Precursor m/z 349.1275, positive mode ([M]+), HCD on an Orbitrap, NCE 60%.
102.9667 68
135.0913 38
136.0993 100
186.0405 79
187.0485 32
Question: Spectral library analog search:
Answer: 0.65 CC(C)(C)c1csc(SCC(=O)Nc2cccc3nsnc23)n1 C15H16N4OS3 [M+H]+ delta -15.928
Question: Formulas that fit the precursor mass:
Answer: C17H23N3OS2 (-0.6 ppm), C11H22F3N3O4S (-0.8 ppm), C17H17F6N (+4.4 ppm); 38 CHNOPSFCl formulas within 5 ppm
Question: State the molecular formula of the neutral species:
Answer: C17H23N3OS2
Question: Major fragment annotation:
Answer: 187.0485 C8H13NS2+, 186.0405 C8H12NS2+, 136.0993 C8H12N2+, 135.0913 C8H11N2+
Question: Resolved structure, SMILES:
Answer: CN(C)c1ccc(NC(=O)CSc2nc(C(C)(C)C)cs2)cc1
